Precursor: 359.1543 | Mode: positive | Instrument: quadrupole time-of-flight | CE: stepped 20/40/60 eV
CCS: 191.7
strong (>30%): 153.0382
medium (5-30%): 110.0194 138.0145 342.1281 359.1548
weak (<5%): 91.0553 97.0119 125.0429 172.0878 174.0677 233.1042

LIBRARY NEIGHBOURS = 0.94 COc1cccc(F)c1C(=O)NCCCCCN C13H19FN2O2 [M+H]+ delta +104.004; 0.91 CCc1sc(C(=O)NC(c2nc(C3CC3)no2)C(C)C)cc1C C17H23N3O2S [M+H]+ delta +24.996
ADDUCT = [M+H]+
FORMULA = C18H22N4O2S
PRECURSOR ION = C18H23N4O2S+
FRAGMENTS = 342.1281 C18H20N3O2S+; 172.0878 C10H10N3+; 153.0382 C8H9OS+; 110.0194 C6H6S+
SMILES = CCc1sc(C(=O)N2CCN(c3ncccc3C(N)=O)CC2)cc1C
